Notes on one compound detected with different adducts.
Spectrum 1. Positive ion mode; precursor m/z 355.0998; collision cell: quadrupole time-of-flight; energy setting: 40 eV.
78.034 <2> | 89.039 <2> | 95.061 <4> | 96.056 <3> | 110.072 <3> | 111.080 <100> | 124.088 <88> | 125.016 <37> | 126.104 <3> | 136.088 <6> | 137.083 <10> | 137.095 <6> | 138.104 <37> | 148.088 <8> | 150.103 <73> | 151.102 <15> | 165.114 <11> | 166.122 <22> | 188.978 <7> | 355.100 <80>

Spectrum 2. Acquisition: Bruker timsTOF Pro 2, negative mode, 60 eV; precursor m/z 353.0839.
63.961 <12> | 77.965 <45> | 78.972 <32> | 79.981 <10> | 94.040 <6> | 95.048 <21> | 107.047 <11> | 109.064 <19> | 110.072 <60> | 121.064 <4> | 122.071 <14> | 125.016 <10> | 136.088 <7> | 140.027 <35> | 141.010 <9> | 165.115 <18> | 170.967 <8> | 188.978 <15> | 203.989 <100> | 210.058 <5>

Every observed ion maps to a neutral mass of 354.0925 from 355.0998 as [M+H]+, 354.0912 from 353.0839 as [M-H]-.
Formula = C15H19ClN4O2S
Fragments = from the [M-H]- precursor, 203.989 C7H7ClNO2S-, 188.978 C7H6ClO2S-, 165.115 C8H13N4-, 110.072 C5H8N3-, 77.965 NO2S-
Smiles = CCc1nc2n(n1)CC(NS(=O)(=O)c1cccc(Cl)c1C)CC2
Name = 3-chloro-N-{2-ethyl-5H,6H,7H,8H-[1,2,4]triazolo[1,5-a]pyridin-6-yl}-2-methylbenzene-1-sulfonamide
